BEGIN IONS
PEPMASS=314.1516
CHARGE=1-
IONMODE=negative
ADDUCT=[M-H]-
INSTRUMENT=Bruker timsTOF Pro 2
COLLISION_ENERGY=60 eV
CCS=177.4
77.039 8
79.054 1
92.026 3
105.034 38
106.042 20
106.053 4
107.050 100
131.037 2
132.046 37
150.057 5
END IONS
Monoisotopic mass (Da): 315.1583
Candidate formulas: C17H21N3O3 (+1.9 ppm), C12H21F4N3O2 (+6.0 ppm), C10H26FN5OS2 (+8.2 ppm); 34 CHNOPSFCl formulas within 10 ppm
Which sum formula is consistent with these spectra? C17H21N3O3
Label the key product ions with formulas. 150.057 C8H8NO2-; 132.046 C8H6NO-; 107.050 C7H7O-; 106.053 C6H6N2-; 105.034 C7H5O-; 77.039 C6H5-
What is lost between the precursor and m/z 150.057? C9H12N2O
Number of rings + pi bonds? 9
Functional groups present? amide, phenol, benzene ring, pyrazole
Report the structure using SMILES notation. Cc1ccc(O)c(C(=O)NCC2CCOC2c2ccnn2C)c1
